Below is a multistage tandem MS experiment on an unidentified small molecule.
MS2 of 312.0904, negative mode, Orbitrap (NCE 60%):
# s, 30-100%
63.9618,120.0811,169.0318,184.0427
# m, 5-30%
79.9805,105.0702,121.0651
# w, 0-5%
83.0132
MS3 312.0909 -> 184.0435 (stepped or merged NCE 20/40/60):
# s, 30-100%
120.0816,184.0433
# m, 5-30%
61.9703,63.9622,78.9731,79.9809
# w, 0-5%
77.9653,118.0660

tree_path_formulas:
C14H18NO5S- -(C6H8O3)-> C8H10NO2S-
1. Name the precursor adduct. [M-H]-
2. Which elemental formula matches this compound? C14H19NO5S
3. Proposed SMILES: Cc1ccc(S(=O)(=O)N2CCOC(CC(=O)O)C2)cc1C
